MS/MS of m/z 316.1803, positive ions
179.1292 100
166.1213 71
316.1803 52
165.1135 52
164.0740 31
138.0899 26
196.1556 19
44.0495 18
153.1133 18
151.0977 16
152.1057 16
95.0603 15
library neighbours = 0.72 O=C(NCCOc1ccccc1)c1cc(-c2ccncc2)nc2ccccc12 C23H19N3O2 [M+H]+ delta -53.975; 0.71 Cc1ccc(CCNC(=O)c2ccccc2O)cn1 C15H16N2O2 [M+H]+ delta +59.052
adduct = [M+H]+
candidate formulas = C13H25N5O2S (+0.4 ppm), C12H27ClFN3O3 (+1.7 ppm), C8H26ClN9S (+3.1 ppm); 10 CHNOPSFCl formulas within 5 ppm
formula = C13H25N5O2S
fragments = 179.1292 C9H15N4+, 166.1213 C8H14N4+, 165.1135 C8H13N4+
smiles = CCCCS(=O)(=O)NCCNc1cc(NCC)nc(C)n1
instrument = Orbitrap ID-X
collision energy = NCE 45%
